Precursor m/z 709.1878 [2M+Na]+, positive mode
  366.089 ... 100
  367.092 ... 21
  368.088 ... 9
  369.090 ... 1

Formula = C17H17N3O3S
Precursor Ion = C34H34N6NaO6S2+
Instrument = Bruker timsTOF Pro 2
Collision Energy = 20 eV
Ccs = 248.2
